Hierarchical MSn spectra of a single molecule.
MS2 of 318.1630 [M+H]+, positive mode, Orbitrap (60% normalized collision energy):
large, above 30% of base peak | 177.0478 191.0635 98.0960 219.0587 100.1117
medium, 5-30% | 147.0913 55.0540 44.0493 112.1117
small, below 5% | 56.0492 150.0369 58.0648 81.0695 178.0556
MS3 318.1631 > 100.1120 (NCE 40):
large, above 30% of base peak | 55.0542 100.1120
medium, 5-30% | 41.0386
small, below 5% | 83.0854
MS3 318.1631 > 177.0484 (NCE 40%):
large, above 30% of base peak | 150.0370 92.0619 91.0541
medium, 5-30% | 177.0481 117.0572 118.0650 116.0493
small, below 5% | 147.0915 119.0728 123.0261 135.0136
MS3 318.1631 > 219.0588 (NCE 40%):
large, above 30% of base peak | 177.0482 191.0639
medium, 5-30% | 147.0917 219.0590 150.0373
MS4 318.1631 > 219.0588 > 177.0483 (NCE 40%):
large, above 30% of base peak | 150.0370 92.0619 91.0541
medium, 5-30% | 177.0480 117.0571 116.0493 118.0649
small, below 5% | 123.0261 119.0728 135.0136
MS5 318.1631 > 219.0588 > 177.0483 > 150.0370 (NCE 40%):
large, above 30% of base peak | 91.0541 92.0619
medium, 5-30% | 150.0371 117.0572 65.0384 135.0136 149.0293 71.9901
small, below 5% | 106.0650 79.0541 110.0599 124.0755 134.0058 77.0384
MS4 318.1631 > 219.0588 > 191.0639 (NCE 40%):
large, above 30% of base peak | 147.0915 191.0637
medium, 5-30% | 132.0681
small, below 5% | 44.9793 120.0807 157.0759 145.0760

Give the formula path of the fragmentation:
C17H24N3OS+ -(C11H10N2OS)-> C6H14N+
C17H24N3OS+ -(C8H15NO)-> C9H9N2S+
C17H24N3OS+ -(C6H13N)-> C11H11N2OS+ -(C2H2O)-> C9H9N2S+ -(CHN)-> C8H8NS+
C17H24N3OS+ -(C6H13N)-> C11H11N2OS+ -(CO)-> C10H11N2S+
{"formula": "C17H23N3OS", "smiles": "Cc1cc2nc(SCC(=O)N3CCCCCC3)[nH]c2cc1C", "name": "2-(1-azepanyl)-2-oxoethyl 5,6-dimethyl-1H-benzimidazol-2-yl sulfide"}
